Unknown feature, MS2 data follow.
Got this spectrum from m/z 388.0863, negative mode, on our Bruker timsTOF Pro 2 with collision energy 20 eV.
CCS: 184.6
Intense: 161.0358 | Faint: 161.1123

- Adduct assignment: [M-H]-
- Chemical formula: C19H17ClFN3O3
- Enter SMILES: CN(Cc1c(F)cccc1Cl)C(=O)CCn1[nH]c(=O)c2ccccc2c1=O
